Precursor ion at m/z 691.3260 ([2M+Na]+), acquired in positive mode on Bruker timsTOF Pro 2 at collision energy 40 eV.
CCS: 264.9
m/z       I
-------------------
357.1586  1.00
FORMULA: C21H22N2O2
